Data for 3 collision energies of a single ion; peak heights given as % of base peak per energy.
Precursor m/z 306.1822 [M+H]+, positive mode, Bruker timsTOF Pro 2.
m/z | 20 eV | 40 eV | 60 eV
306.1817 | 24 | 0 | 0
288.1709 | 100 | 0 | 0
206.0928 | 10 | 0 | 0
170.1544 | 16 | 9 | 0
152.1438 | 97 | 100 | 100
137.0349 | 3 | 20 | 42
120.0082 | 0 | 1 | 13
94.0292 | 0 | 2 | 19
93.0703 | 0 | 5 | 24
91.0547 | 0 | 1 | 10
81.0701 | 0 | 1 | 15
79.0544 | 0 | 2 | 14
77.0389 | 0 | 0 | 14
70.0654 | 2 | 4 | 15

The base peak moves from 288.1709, C16H22N3O2+, at the lowest energy to 152.1438, C10H18N+, at the highest.
1. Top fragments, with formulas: 288.1709 C16H22N3O2+, 170.1544 C10H20NO+, 152.1438 C10H18N+, 137.0349 C6H5N2O2+, 120.0082 C6H2NO2+, 94.0292 C5H4NO+, 93.0703 C7H9+, 81.0701 C6H9+
2. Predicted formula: C16H23N3O3
3. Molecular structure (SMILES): [nH]1cc(C(N)=O)cc1C(=O)N1CCCC1C1CCCCC1O
